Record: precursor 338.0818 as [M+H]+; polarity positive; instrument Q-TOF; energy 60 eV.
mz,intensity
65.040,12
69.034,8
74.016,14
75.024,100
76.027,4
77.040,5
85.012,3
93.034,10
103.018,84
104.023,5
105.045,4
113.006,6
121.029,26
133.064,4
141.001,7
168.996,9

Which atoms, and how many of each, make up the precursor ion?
C14H16N3O5S+
Which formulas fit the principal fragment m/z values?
121.029 C7H5O2+, 103.018 C7H3O+, 75.024 C6H3+
Note: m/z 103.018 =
C7H3O+
What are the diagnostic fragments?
77.040 = phenyl
Give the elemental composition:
C14H15N3O5S
RDB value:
9
Proposed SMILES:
CCOC(=O)c1ccc(S(=O)(=O)Nc2noc(C3CC3)n2)cc1
